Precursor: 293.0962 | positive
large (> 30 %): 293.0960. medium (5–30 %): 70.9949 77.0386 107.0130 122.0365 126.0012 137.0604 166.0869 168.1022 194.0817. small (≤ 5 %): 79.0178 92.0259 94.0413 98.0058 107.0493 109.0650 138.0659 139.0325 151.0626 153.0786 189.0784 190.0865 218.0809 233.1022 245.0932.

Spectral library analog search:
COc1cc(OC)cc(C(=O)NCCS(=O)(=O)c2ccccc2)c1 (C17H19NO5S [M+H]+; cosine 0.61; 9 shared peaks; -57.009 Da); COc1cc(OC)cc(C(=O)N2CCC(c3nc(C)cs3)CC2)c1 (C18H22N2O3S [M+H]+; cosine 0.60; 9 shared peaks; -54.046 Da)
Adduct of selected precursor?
[M+H]+
Exact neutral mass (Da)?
292.0882
Which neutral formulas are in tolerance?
C14H16N2O3S (+2.6 ppm), C11H20ClF3OS (+4.7 ppm), C6H12F4N6O3 (-6.1 ppm), C9H14F2N6OS (-9.8 ppm); 46 CHNOPSFCl formulas within 10 ppm
Which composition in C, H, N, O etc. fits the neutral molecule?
C14H16N2O3S
Structural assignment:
O=C(c1scnc1C)N(C)c1cc(OC)cc(OC)c1
Common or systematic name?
N-(3,5-dimethoxyphenyl)-N,4-dimethyl-1,3-thiazole-5-carboxamide
MS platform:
Bruker timsTOF Pro 2
Collision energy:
20/40/60 eV combined
CCS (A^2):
168.2
